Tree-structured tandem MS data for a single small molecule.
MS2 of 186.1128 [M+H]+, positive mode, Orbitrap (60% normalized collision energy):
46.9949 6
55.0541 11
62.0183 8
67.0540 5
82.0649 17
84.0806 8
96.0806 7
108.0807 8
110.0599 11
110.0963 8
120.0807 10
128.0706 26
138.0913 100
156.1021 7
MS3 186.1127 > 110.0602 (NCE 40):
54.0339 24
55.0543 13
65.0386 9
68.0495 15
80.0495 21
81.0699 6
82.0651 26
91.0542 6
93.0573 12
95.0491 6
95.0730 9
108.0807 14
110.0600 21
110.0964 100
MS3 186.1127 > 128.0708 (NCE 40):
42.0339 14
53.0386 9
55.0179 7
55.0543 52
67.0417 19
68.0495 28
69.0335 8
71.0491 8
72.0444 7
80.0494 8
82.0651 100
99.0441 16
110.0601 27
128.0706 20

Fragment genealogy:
C9H16NO3+ -(C3H8O2)-> C6H8NO+
C9H16NO3+ -(C3H6O)-> C6H10NO2+
- Formula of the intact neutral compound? C9H15NO3
- What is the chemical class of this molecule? Quinuclidones
- Proposed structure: O=C1C2CCN(CC2)C1(CO)CO
- What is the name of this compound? prima-1
